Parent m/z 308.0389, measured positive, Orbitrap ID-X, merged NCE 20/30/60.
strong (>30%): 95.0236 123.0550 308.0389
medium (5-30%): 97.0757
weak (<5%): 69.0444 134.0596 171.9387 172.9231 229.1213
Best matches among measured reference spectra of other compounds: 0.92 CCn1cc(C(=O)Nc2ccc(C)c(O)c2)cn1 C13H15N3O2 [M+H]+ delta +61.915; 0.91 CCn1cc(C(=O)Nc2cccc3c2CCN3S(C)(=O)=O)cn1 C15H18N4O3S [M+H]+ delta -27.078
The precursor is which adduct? [M+H]+
Candidate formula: C13H14BrN3O
The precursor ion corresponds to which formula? C13H15BrN3O+
Key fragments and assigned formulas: 123.0550 C6H7N2O+, 97.0757 C5H9N2+, 95.0236 C4H3N2O+
Structure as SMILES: CCn1cc(C(=O)Nc2ccc(Br)c(C)c2)cn1
